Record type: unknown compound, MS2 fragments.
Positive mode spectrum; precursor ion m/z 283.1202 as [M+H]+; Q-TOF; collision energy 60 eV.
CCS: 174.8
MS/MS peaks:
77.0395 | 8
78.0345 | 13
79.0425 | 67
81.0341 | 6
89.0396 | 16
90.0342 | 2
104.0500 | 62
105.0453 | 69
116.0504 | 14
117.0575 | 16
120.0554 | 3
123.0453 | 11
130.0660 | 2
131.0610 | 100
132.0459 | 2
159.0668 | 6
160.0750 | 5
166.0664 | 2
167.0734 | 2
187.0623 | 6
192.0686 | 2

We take [M+H]+, so the intact neutral weighs 283.1202 - 1.0073 = 282.1129 Da.
Neutral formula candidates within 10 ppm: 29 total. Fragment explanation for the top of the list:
C12H15FN4O3 +0.4 ppm, 98%
C15H14N4O2 +4.4 ppm, 100%
C12H18N4O2S -7.5 ppm, 98%
Top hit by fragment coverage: C15H14N4O2 [+4.4 ppm, RDBE 11]
Here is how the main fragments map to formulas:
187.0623 C9H7N4O+, loss of C6H8O
159.0668 C8H7N4+, loss of C7H8O2
123.0453 C7H7O2+, loss of C8H8N4
81.0341 C5H5O+, loss of C10H10N4O
79.0425 C5H5N+, loss of C10H10N3O2
78.0345 C5H4N+, loss of C10H11N3O2
77.0395 C6H5+, loss of C9H10N4O2
Fragment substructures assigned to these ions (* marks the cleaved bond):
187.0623 *C(=O)Nc1cc(-c2cccnc2)n[nH]1
159.0668 *Nc1cc(-c2cccnc2)n[nH]1
123.0453 *C(=O)c1cc(C)oc1C
79.0425 *c1cccnc1
The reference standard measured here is 2,5-dimethyl-N-[3-(pyridin-3-yl)-1H-pyrazol-5-yl]furan-3-carboxamide, C15H14N4O2, c1ccncc1-c1cc(NC(=O)c2cc(C)oc2C)[nH]n1.
